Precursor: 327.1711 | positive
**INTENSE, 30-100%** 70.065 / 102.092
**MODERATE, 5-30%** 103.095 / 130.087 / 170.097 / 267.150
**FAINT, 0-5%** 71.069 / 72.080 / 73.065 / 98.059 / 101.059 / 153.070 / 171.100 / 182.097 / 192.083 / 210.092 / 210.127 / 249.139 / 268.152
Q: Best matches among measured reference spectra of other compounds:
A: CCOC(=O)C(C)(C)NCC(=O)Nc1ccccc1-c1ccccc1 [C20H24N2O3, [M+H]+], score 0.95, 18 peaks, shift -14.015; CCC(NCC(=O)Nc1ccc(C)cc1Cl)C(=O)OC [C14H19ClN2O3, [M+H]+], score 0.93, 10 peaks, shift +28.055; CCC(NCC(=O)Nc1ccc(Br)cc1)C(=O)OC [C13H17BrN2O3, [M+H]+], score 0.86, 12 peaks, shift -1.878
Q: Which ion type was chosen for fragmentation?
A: [M+H]+
Q: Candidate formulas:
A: C19H22N2O3 (+2.4 ppm), C10H27N6O2PS (-4.8 ppm), C16H23F5O (-9.5 ppm), C12H27N2O6P (+9.7 ppm); 40 CHNOPSFCl formulas within 10 ppm
Q: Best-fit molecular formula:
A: C19H22N2O3
Q: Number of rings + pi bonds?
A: 10
Q: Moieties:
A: ester, amide, methoxy, secondary amine, benzene ring
Q: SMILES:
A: COC(=O)C(C)(C)NCC(=O)Nc1ccccc1-c1ccccc1
Q: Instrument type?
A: Bruker timsTOF Pro 2
Q: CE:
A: 40 eV
Q: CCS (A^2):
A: 175.4
